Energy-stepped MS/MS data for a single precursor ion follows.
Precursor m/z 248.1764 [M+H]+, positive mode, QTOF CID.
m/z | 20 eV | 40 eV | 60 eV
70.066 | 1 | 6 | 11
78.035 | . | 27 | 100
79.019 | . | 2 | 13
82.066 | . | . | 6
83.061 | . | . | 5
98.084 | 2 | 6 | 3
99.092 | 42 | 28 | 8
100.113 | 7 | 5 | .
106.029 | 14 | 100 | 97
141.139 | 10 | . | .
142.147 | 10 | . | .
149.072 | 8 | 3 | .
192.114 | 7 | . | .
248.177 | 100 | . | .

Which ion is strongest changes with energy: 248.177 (C14H22N3O+) at the low end, 78.035 (C5H4N+) at the high end.
{"fragments": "142.147 C8H18N2+; 141.139 C8H17N2+; 106.029 C6H4NO+; 99.092 C5H11N2+; 79.019 C5H3O+; 78.035 C5H4N+; 70.066 C4H8N+", "formula": "C14H21N3O", "smiles": "CC(C)C1CN(C)CCN1Cc1ccc(C#N)o1"}
